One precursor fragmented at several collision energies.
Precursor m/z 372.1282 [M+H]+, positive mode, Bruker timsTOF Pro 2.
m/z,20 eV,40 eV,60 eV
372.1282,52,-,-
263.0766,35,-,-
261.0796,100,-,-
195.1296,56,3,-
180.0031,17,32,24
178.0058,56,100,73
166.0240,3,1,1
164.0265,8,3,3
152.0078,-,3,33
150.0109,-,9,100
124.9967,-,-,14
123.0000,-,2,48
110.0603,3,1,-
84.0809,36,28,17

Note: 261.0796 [C14H14ClN2O+] is the top peak at low CE, replaced by 150.0109 [C8H5ClN+] once the energy is high.
1. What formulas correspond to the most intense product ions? 261.0796 C14H14ClN2O+, 195.1296 C11H16FN2+, 178.0058 C9H5ClNO+, 150.0109 C8H5ClN+, 84.0809 C5H10N+
2. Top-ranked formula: C20H19ClFN3O
3. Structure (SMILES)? c1cc(F)ccc1NC1CCN(C(=O)c2[nH]c3ccccc3c2Cl)CC1
4. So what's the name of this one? 1-(3-chloro-1H-indole-2-carbonyl)-N-(4-fluorophenyl)piperidin-4-amine
